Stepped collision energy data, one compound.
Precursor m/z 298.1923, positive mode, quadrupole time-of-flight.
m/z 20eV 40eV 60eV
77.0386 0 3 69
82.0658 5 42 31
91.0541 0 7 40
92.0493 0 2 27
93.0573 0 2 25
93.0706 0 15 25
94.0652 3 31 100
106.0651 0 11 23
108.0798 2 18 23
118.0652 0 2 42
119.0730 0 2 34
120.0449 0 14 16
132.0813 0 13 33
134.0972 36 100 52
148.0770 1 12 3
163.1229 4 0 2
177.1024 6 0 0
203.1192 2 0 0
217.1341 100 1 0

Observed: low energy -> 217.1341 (C13H17N2O+) base peak; high energy -> 94.0652 (C6H8N+) base peak.
Ion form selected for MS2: [M+H]+
Can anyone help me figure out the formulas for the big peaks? 217.1341 C13H17N2O+, 148.0770 C9H10NO+, 134.0972 C9H12N+, 132.0813 C9H10N+, 120.0449 C7H6NO+, 119.0730 C8H9N+, 118.0652 C8H8N+, 108.0798 C7H10N+
Molecular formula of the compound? C18H23N3O
Proposed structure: C(CC(=O)Nc1ccccc1)N1CCCC1c1cccn1C
